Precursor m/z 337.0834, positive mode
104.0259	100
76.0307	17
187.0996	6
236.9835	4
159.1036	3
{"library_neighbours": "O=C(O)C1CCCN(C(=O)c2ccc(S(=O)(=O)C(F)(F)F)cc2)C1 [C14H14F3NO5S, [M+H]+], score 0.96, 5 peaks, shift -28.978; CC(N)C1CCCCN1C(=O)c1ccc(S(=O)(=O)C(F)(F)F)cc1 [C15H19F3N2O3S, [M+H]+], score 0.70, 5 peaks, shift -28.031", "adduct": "[M+H]+", "candidate_formulas": "C10H16F4N2O4S (-1.7 ppm), C13H15F3N2O3S (+1.7 ppm), C11H17F5N2S2 (+2.4 ppm), C9H22Cl2N4O3S (-8.5 ppm), C10H11F3N6O4 (-9.7 ppm); 105 CHNOPSFCl formulas within 10 ppm", "formula": "C13H15F3N2O3S", "precursor_ion": "C13H16F3N2O3S+", "fragments": "236.9835 C8H4F3O3S+; 187.0996 C12H13NO+; 104.0259 C7H4O+; 76.0307 C6H4+", "smiles": "NC1CCCN(C(=O)c2ccc(S(=O)(=O)C(F)(F)F)cc2)C1", "instrument": "Bruker timsTOF Pro 2", "collision_energy": "60 eV", "ccs": "179.7"}
